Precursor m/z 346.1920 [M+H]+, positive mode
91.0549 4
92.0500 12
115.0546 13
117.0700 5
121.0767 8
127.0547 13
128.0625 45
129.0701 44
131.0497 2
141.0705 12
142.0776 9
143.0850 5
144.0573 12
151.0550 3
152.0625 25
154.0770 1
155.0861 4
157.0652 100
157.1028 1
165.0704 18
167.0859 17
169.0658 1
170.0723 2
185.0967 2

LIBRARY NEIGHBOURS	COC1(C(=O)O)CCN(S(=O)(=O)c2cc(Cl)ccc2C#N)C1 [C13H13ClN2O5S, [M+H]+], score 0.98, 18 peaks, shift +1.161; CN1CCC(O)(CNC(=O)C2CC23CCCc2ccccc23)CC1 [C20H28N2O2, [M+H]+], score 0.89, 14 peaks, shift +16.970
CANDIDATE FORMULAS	C22H23N3O (+1.8 ppm), C10H26F2N7O2P (-1.9 ppm), C12H29FN3O5P (+5.3 ppm); 36 CHNOPSFCl formulas within 10 ppm
FORMULA	C22H23N3O
FRAGMENTS	165.0704 C13H9+; 157.0652 C11H9O+; 152.0625 C12H8+; 129.0701 C10H9+; 128.0625 C10H8+
SMILES	c1(CN(CCC#N)C(=O)C2CC23CCCc2ccccc23)ccccn1
NAME	N-(2-cyanoethyl)-N-[(pyridin-2-yl)methyl]-3',4'-dihydro-2'H-spiro[cyclopropane-1,1'-naphthalene]-3-carboxamide
INSTRUMENT	Bruker timsTOF Pro 2
COLLISION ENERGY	60 eV
CCS	180.2
